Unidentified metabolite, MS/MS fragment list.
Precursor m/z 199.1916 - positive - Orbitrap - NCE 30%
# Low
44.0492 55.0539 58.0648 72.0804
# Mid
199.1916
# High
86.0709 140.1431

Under [M+H]+, neutral M equals 199.1916 - 1.0073 = 198.1843 Da.
Only C10H22N4 satisfies the 5 ppm criterion, deviating by -0.6 ppm (RDBE 2).
Fragment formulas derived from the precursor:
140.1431 C9H18N+, loss of CH5N3
86.0709 C3H8N3+, loss of C7H15N
72.0804 C4H10N+, loss of C6H13N3
Proposed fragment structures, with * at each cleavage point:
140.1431 *CCN1CCCCCCC1
86.0709 *CCN=C(N)N
Predicted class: Organic nitrogen compounds > Organonitrogen compounds > Guanidines
Taken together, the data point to guanethidine sulfate (C10H22N4; NC(N)=NCCN1CCCCCCC1).
